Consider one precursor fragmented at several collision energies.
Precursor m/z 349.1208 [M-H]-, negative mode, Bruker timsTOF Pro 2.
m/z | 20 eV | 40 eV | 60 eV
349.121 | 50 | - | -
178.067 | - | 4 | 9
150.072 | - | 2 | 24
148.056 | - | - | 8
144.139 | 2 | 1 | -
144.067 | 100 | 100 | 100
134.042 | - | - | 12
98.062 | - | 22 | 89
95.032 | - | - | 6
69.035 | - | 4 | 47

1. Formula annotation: C17H19FN2O5
2. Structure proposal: O=C(C1CCN(c2ccc(F)cc2)C1=O)N1CCC(O)(C(=O)O)CC1
